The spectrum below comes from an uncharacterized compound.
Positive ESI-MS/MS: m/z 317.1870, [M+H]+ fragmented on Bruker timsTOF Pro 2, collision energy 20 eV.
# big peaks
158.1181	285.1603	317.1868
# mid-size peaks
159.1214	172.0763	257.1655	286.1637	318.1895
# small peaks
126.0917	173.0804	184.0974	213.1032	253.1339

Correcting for [M+H]+, the parent compound comes out at 317.1870 - 1.0073 = 316.1797 Da.
Candidates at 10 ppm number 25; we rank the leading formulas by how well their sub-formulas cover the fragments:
C18H24N2O3 +3.3 ppm, 80%
C9H26FN6O3P +2.9 ppm, 79%
C12H25N6O2P +6.5 ppm, 73%
Fragment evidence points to C18H24N2O3; deviation +3.3 ppm, 8 rings plus double bonds.
Formulas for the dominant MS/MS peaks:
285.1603 C17H21N2O2+, loss of methanol (CH4O)
257.1655 C16H21N2O+, loss of C2H4O2
253.1339 C16H17N2O+, loss of C2H8O2
172.0763 C11H10NO+, loss of C7H15NO2
158.1181 C8H16NO2+, loss of C10H9NO
126.0917 C7H12NO+, loss of C11H13NO2
Confirmed: COCC1CC(OC)CN1Cc1cc(-c2ccc(C)cc2)no1 (C18H24N2O3).
